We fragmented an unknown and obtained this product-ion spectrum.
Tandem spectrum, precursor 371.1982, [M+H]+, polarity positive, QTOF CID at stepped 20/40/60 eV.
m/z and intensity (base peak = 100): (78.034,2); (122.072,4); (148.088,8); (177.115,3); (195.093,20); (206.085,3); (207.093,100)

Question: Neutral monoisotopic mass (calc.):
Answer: 370.1906
Question: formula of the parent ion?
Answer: C22H23N6+
Question: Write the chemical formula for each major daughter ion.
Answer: 207.093 C14H11N2+; 195.093 C13H11N2+; 148.088 C8H10N3+
Question: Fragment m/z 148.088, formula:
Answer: C8H10N3+
Question: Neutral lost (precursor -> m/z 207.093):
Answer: C8H12N4
Question: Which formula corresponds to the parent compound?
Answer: C22H22N6
Question: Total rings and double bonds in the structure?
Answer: 15
Question: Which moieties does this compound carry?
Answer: tertiary amine, aniline nitrogen, benzene ring, pyridine, piperazine, imidazole, pyrimidine
Question: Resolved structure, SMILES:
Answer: c1ccc(-c2nc3ccccn3c2CN2CCN(c3ncccn3)CC2)cc1
